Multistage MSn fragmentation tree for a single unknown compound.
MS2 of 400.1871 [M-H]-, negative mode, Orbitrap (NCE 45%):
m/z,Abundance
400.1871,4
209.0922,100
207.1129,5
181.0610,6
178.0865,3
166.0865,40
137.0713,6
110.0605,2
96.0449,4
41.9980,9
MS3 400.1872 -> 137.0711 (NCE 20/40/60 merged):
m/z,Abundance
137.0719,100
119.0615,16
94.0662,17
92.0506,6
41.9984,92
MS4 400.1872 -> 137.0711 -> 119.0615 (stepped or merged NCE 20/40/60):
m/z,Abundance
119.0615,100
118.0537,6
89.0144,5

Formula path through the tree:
C21H26N3O5- -(C14H17NO4)-> C7H9N2O- -(H2O)-> C7H7N2-
formula	C21H27N3O5
name	ETHYL 5-(3-{[(FURAN-2-YL)METHYL]CARBAMOYL}PIPERIDINE-1-CARBONYL)-2,4-DIMETHYL-1H-PYRROLE-3-CARBOXYLATE
smiles	CCOC(=O)c1c(C)[nH]c(C(=O)N2CCCC(C(=O)NCc3ccco3)C2)c1C
